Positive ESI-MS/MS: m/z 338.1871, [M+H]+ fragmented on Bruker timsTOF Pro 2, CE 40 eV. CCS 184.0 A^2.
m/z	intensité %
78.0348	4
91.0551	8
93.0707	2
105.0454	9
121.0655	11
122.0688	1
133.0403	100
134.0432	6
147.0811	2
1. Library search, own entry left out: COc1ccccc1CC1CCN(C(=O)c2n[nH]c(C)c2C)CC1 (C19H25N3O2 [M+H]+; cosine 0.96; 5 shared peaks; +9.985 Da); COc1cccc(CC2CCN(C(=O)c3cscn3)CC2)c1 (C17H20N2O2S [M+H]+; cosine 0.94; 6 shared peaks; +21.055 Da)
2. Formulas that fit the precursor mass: C20H23N3O2 (+2.4 ppm), C10H24FN9OS (-3.1 ppm), C10H21F2N9O2 (+3.5 ppm), C14H25F2N3O4 (-4.4 ppm), C15H24ClN7 (+4.9 ppm); 30 CHNOPSFCl formulas within 10 ppm
3. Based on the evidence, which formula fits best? C20H23N3O2
4. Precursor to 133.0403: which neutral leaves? C13H19NO
5. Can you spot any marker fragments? 91.0551 = benzyl/tropylium
6. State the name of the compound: 5-{3-[(2-methoxyphenyl)methyl]piperidine-1-carbonyl}-1-methyl-1H-pyrrole-3-carbonitrile
7. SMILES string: C(c1ccccc1OC)C1CCCN(C(=O)c2cc(C#N)cn2C)C1
